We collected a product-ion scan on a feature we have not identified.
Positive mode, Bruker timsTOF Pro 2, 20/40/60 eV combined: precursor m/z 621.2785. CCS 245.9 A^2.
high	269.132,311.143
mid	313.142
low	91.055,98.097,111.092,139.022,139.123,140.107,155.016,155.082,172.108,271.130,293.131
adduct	[2M+H]+
neutral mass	310.1351
fragments	311.143 C15H23N2O3S+, 293.131 C15H21N2O2S+, 98.097 C6H12N+
formula	C15H22N2O3S
groups	amide, sulfonamide, benzene ring, piperidine
name	N-[(1-acetylpiperidin-3-yl)methyl]-4-methylbenzene-1-sulfonamide
smiles	CC(=O)N1CCCC(CNS(=O)(=O)c2ccc(C)cc2)C1
